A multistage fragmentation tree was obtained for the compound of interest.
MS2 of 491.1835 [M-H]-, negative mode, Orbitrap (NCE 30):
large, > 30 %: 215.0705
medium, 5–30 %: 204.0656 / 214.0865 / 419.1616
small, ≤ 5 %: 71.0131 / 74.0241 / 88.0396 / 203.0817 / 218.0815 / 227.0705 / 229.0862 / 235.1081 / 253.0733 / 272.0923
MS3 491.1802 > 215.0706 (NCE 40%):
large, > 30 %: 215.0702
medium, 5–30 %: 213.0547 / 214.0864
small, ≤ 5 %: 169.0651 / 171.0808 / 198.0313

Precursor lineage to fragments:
C27H27N2O7- -(C14H16N2O4)-> C13H11O3-
Question: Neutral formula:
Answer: C27H28N2O7
Question: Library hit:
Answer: EiM07-17364
Question: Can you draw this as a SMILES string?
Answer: Cc1c(OCC(=O)NC(Cc2ccccc2)C(=O)NCCC(=O)O)ccc2c3c(c(=O)oc12)CCC3
